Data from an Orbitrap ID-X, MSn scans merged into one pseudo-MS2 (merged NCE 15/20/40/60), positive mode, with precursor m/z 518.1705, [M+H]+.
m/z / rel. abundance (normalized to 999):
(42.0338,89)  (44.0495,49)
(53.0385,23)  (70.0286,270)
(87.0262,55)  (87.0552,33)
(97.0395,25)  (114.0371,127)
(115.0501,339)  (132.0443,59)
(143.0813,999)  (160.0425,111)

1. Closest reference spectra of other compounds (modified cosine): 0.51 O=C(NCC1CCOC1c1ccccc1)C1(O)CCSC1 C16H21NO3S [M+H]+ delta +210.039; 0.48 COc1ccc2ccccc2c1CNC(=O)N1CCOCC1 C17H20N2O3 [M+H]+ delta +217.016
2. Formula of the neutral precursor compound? C23H27N5O7S
3. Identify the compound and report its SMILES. CCN1CCN(C(=O)NC(C(=O)NC2C(=O)N3C2SC(C)(C)C3C(=O)O)c2ccccc2)C(=O)C1=O
4. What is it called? piperacillin
